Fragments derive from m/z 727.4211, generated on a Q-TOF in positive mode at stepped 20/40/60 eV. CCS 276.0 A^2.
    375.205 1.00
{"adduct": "[2M+Na]+", "formula": "C22H28N2O2", "precursor_ion": "C44H56N4NaO4+"}
